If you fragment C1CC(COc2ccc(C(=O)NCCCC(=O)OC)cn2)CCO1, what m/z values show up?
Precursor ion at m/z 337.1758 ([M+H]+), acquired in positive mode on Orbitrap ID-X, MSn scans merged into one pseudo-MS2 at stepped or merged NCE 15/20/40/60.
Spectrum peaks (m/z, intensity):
(99.0801, 999) <C6H11O+>,
(69.0696, 163) <C5H9+>,
(122.0233, 82) <C6H4NO2+>,
(81.0696, 69) <C6H9+>,
(43.0178, 52) <C2H3O+>,
(41.0386, 51) <C3H5+>,
(57.0333, 47) <C3H5O+>,
(337.1754, 44) <C17H25N2O5+>,
(220.0965, 20) <C12H14NO3+>,
(79.0539, 20) <C6H7+>
